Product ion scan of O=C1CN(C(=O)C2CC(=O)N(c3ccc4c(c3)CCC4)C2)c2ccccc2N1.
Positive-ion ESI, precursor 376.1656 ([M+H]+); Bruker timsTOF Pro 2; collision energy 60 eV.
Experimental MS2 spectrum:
Mz 91.0548 Int 12 "C7H7+";
Mz 115.0548 Int 13 "C9H7+";
Mz 117.0704 Int 12 "C9H9+";
Mz 118.0716 Int 16;
Mz 119.0849 Int 3 "C9H11+";
Mz 130.0658 Int 4 "C9H8N+";
Mz 131.0734 Int 5 "C9H9N+";
Mz 144.0815 Int 3 "C10H10N+";
Mz 146.0972 Int 100 "C10H12N+"
CCS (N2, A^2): 194.3
